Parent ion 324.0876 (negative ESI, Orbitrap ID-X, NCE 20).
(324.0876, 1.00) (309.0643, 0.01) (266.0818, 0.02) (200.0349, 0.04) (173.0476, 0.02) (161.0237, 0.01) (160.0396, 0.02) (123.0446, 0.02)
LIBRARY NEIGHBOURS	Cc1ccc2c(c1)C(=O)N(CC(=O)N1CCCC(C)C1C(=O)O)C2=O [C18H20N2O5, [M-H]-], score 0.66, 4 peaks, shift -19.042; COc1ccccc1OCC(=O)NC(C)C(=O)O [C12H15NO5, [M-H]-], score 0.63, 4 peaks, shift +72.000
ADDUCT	[M-H]-
CANDIDATE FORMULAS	C10H16F5NO5 (0.0 ppm), C18H15NO5 (-0.4 ppm), C13H18F3NO3S (-3.3 ppm), C19H16FNOS (+3.7 ppm), C10H20Cl2F3N3O (+4.1 ppm); 33 CHNOPSFCl formulas within 5 ppm
FORMULA	C18H15NO5
FRAGMENTS	200.0349 C11H6NO3-
SMILES	COc1ccc(OCC(=O)Nc2cc(=O)oc3ccccc23)cc1
